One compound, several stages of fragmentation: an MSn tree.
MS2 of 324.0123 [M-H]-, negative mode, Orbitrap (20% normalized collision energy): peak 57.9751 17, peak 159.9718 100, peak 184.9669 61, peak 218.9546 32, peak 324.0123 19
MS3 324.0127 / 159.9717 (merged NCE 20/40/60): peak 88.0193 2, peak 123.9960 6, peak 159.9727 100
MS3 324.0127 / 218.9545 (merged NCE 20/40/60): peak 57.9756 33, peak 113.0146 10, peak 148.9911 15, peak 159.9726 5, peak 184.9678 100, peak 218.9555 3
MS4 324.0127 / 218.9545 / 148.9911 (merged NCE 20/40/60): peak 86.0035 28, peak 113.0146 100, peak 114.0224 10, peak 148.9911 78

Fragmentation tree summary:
C14H12Cl2N3S-, minus C8H8N2S gives C6H4Cl2N-
C14H12Cl2N3S-, minus C7H7N gives C7H5Cl2N2S-
1. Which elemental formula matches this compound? C14H13Cl2N3S
2. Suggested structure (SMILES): S=C(NCCc1ccccn1)Nc1ccc(Cl)c(Cl)c1
